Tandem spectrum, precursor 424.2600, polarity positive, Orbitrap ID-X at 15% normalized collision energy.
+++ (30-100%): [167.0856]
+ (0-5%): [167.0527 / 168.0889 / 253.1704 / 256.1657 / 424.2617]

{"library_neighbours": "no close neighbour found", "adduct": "[M+H]+", "neutral_mass": "423.2522", "formula": "C25H33N3O3", "fragments": "253.1704 C17H21N2+; 167.0856 C13H11+", "smiles": "CCC(C)C(NC(=O)N1CCN(C(c2ccccc2)c2ccccc2)CC1)C(=O)OC"}
